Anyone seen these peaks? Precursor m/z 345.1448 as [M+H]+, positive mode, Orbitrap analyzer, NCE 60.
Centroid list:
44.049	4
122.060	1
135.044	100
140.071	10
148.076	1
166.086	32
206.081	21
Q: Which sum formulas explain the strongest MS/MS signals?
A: 206.081 C11H12NO3+; 166.086 C9H12NO2+; 135.044 C8H7O2+
Q: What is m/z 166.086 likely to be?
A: C9H12NO2+
Q: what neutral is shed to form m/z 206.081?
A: C7H9NO2
Q: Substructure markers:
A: 135.044 = methylenedioxybenzyl or methoxybenzoyl
Q: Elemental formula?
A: C18H20N2O5
Q: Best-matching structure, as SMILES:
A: COc1cc(C)n(CCNC(=O)Cc2ccc3c(c2)OCO3)c(=O)c1
